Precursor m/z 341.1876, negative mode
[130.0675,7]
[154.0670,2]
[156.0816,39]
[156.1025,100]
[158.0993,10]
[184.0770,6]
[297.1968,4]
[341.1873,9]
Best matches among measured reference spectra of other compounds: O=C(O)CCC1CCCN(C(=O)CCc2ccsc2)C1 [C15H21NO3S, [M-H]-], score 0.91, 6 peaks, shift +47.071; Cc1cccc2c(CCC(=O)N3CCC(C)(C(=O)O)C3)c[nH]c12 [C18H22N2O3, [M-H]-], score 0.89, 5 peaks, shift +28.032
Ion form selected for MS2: [M-H]-
What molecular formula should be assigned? C20H26N2O3
Structure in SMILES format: Cn1cc(CCC(=O)N2CCCC(CCC(=O)O)C2)c2ccccc21
Which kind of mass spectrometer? Bruker timsTOF Pro 2
Which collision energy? 40 eV
CCS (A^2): 189.1
